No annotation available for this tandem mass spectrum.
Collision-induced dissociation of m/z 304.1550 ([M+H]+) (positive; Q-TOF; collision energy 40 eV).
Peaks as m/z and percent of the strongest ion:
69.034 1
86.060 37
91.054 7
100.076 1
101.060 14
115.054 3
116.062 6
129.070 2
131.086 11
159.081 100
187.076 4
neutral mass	303.1471
precursor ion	C17H22NO4+
formula	C17H21NO4
rdbe	8
groups	ester; amide; methoxy; benzene ring; furan
name	methyl 4-[2-(6,7-dimethyl-1-benzofuran-3-yl)acetamido]butanoate
smiles	COC(=O)CCCNC(=O)Cc1coc2c(C)c(C)ccc12
